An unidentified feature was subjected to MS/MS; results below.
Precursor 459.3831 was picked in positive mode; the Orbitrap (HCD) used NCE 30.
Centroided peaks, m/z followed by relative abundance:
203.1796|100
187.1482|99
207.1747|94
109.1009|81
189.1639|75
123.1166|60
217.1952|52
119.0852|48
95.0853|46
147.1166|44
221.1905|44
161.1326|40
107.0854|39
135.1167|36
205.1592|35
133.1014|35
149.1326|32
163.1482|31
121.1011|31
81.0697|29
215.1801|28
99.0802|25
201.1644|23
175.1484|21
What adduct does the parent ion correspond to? [M+H-H2O]+. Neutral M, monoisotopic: 476.3866. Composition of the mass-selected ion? C30H51O3+. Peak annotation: 217.1952 C16H25+, 207.1747 C14H23O+, 203.1796 C15H23+, 189.1639 C14H21+, 187.1482 C14H19+, 123.1166 C9H15+, 119.0852 C9H11+, 109.1009 C8H13+. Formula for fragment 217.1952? C16H25+. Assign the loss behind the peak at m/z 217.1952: C14H26O3. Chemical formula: C30H52O4. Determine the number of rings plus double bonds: 5. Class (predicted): Lipids and lipid-like molecules > Prenol lipids > Triterpenoids. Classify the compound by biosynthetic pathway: Terpenoids > Triterpenoids > Dammarane and Protostane triterpenoids. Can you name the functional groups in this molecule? alcohol; steroid-type tetracycle; prenyl. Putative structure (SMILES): CC(C)=CCCC(C)(O)C1CCC2(C)C1C(O)CC1C3(C)CCC(O)C(C)(C)C3C(O)CC12C. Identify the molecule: Protopanaxatriol.
